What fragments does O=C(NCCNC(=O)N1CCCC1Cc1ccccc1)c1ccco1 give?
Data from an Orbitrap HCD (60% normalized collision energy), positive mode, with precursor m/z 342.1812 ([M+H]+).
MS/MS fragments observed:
- over 30%: 91.0541; 95.0127; 170.0964; 188.1070
- 5 to 30%: 70.0650; 117.0698; 145.1012; 162.1277
